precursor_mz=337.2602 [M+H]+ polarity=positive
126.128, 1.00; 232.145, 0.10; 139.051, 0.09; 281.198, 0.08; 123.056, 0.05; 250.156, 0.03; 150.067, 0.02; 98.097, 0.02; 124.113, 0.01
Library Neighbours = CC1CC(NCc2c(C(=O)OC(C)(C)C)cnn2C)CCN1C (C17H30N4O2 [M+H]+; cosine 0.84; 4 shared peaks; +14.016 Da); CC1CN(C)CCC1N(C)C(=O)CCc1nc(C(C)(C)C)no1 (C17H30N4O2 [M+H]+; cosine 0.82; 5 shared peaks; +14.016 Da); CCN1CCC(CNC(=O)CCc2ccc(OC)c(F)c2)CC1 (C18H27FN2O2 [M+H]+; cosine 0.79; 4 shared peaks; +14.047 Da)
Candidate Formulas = C18H32N4O2 (+1.2 ppm), C15H33FN4O3 (-2.2 ppm), C14H28N10 (+9.2 ppm); 13 CHNOPSFCl formulas within 10 ppm
Formula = C18H32N4O2
Smiles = CN1CCC(C)(CNCc2c(C(=O)OC(C)(C)C)cnn2C)CC1
Instrument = Bruker timsTOF Pro 2
Collision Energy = 40 eV
Ccs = 184.6
